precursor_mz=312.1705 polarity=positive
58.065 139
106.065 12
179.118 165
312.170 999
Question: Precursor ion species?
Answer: [M]+
Question: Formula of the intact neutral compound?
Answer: C18H22N3O2+
Question: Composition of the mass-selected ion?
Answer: C18H22N3O2+
Question: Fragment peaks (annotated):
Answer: 179.118 C10H15N2O+, 58.065 C3H8N+
Question: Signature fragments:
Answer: 58.065 = dimethyliminium
Question: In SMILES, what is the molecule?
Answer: C[N+](C)(CC(=O)Nc1ccccc1)CC(=O)Nc1ccccc1
Question: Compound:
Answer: Carcainium
Question: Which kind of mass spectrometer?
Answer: Orbitrap ID-X
Question: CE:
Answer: 20% (normalized)
